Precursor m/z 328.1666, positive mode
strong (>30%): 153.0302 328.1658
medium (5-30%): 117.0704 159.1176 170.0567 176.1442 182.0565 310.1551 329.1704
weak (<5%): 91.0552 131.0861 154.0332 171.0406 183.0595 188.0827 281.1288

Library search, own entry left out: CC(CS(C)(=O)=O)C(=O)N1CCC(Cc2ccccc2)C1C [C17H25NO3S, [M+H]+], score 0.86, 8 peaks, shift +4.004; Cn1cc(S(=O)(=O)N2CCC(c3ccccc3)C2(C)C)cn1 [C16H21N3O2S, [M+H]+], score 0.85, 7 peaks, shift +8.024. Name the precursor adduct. [M+H]+. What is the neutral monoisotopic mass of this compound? 327.1583. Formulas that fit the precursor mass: C11H27ClN5O2P (+0.7 ppm), C18H21N3O3 (+3.2 ppm), C16H18FN7 (-4.4 ppm), C13H22ClN7O (+5.8 ppm), C13H21F4N3O2 (+7.1 ppm); 35 CHNOPSFCl formulas within 10 ppm. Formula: C18H21N3O3. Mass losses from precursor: H2O (water) to 310.1551. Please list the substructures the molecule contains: amide, benzene ring, pyrrolidine, pyrimidine. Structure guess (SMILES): Cn1cc(C(=O)N2CCCC2CCc2ccccc2)c(=O)[nH]c1=O. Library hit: 1-methyl-5-[2-(2-phenylethyl)pyrrolidine-1-carbonyl]-1,2,3,4-tetrahydropyrimidine-2,4-dione. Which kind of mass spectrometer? Bruker timsTOF Pro 2. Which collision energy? 20 eV. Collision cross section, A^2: 169.9.
